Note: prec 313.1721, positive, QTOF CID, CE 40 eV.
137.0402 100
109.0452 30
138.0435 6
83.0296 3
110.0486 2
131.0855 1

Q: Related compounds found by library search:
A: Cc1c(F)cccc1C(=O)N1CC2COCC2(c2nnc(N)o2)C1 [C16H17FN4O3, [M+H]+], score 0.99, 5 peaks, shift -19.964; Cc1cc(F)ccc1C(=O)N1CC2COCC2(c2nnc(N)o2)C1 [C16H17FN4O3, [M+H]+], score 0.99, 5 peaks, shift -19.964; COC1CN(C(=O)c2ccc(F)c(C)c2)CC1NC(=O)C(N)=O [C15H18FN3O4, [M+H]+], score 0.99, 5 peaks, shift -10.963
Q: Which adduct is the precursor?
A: [M+H]+
Q: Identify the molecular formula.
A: C19H21FN2O
Q: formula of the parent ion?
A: C19H22FN2O+
Q: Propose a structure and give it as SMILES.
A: Cc1cc(C(=O)N2CC(CN)C(c3ccccc3)C2)ccc1F
